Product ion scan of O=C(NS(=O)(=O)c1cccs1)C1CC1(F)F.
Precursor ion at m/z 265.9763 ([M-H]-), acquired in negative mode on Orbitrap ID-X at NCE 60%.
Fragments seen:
# MZ	Abundance
215.9801	34
162.9533	8
161.9693	24
146.9583	19
124.0229	6
109.0119	6
98.9911	27
96.9993	10
82.9961	100
77.9655	45
70.9960	4
41.9983	17
